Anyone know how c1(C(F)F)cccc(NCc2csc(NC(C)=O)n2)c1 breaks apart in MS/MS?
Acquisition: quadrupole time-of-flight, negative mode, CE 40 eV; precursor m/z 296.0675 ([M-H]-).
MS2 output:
**intense [>30%]** 102.0348 [C7H4N-] 122.0410 [C7H5FN-] 142.0473 [C7H6F2N-]
**moderate [5-30%]** 83.0252 111.0020 [C4H3N2S-]
**faint [<5%]** 200.0621 220.0679
Collision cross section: 172.0
